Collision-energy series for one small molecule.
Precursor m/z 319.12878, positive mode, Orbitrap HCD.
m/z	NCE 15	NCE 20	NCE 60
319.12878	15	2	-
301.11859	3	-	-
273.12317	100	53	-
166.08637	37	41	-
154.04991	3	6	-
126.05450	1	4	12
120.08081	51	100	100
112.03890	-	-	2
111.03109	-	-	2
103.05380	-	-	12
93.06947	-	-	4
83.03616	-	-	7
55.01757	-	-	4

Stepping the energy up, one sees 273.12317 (C15H17N2O3+) lose its lead to 120.08081 (C8H10N+).
Precursor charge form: [M+H]+
Write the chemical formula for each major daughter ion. 273.12317 C15H17N2O3+, 166.08637 C9H12NO2+, 126.05450 C6H8NO2+, 120.08081 C8H10N+, 103.05380 C8H7+
What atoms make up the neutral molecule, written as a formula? C16H18N2O5
Annotated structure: COc1cc(CCC(=O)NC(Cc2ccccc2)C(=O)O)on1
